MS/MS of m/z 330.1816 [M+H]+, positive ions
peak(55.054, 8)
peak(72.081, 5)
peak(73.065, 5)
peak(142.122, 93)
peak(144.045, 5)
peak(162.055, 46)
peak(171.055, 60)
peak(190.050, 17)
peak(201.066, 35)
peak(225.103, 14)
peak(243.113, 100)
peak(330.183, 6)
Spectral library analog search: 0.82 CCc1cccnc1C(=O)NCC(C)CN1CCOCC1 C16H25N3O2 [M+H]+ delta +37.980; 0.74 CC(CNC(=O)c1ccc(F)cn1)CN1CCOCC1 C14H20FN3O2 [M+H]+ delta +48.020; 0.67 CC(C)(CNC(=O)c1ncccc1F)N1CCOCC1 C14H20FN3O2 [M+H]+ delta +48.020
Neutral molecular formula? C18H23N3O3
Annotated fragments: 243.113 C14H15N2O2+; 225.103 C14H13N2O+; 201.066 C11H9N2O2+; 171.055 C10H7N2O+; 142.122 C8H16NO+; 73.065 C4H9O+; 72.081 C4H10N+; 55.054 C4H7+
What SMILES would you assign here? O=C(NCCCCN1CCOCC1)c1cc(=O)c2ccccc2[nH]1
Which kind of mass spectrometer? Orbitrap ID-X
CE: NCE 45
